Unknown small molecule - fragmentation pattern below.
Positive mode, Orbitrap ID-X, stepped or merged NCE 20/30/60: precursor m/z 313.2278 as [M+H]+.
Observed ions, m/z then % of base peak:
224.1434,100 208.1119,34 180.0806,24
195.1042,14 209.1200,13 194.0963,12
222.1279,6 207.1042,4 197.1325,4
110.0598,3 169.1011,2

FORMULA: C20H28N2O
SMILES: c1(CC)cccc(CC)c1C(OCCN(C)C)c1ccncc1
